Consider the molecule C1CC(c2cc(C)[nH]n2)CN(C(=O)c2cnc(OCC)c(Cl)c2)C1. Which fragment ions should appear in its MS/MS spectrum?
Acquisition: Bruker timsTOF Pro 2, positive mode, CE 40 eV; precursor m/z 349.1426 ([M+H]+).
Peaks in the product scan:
- s [>30%]: 155.9854, 184.0167
- m [5-30%]: 127.9901, 166.1344
Collision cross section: 187.7
